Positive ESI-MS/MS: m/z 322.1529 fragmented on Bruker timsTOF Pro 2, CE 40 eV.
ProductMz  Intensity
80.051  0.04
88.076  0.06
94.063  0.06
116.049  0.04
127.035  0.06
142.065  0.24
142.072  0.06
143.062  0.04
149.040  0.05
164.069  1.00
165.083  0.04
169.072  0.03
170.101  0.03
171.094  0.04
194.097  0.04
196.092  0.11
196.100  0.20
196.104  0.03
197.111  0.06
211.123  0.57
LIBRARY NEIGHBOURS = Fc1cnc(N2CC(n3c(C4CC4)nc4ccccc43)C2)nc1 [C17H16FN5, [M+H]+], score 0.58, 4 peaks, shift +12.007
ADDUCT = [M+H-H2O]+
FORMULA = C17H20F3N3O
SMILES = OCc1cc2ccccc2nc1NCC1CCN(CC(F)(F)F)C1
